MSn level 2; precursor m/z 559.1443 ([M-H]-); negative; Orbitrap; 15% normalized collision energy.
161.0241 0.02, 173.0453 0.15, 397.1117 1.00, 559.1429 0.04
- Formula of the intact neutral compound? C27H28O13
- Class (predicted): Organic oxygen compounds > Organooxygen compounds > Alcohols and polyols
- Natural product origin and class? Shikimates and Phenylpropanoids > Phenylpropanoids (C6-C3) > Cinnamic acids and derivatives
- Report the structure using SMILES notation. COc1cc(C=CC(=O)OC2C(O)CC(O)(C(=O)O)CC2OC(=O)C=Cc2ccc(O)c(O)c2)cc(OC)c1O
- What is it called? 5-O-caffeoyl-4-O-sinapoylquinic acid
